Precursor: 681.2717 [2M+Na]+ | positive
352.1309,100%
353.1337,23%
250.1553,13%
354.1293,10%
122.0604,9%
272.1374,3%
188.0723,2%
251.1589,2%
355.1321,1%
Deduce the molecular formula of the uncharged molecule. C14H23N3O4S
What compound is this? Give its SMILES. CCN(C(=O)NCc1ccc(OC)nc1)C(C)CS(C)(=O)=O
Instrument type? Bruker timsTOF Pro 2
Energy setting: stepped 20/40/60 eV
CCS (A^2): 244.5
